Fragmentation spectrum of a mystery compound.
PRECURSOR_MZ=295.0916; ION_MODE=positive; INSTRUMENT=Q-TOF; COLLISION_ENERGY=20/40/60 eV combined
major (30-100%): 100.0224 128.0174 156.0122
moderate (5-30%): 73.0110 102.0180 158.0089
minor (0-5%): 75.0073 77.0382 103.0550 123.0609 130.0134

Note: [M+H]+ assumed; M = 295.0916 - 1.0073 = 294.0843 Da.
Elemental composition C14H15FN2O2S (+1.7 ppm, RDBE 8), picked from 48 formulas within 10 ppm.
The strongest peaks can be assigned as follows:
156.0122 C6H6NO2S+, loss of C8H10FN
123.0609 C8H8F+, loss of C6H8N2O2S
Q: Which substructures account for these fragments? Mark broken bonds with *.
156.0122 *C(=O)Cn1c(C)csc1=O
123.0609 *CCc1ccc(F)cc1
It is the C14H15FN2O2S compound drawn as O=C(Cn1c(C)csc1=O)NCCc1ccc(F)cc1.
